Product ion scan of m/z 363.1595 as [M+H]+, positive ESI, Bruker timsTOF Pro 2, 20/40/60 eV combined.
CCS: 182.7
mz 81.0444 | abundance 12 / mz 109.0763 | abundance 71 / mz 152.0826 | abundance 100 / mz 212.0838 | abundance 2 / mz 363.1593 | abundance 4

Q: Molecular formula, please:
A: C18H23ClN4O2
Q: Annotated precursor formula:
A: C18H24ClN4O2+
Q: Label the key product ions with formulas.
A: 152.0826 C7H10N3O+; 109.0763 C6H9N2+; 81.0444 C4H5N2+
Q: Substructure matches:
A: urea; benzene ring; morpholine; imidazole; aryl chloride
Q: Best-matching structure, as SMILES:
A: CCn1ccnc1CNC(=O)N1CCOC(c2cccc(Cl)c2)C1C
